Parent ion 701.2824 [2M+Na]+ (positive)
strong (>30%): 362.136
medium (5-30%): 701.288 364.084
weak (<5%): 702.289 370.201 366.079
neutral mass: 339.1471
formula: C20H21NO4
precursor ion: C40H42N2NaO8+
fragments: 362.136 C20H21NNaO4+
instrument: Bruker timsTOF Pro 2
collision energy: stepped 20/40/60 eV
ccs: 268.6
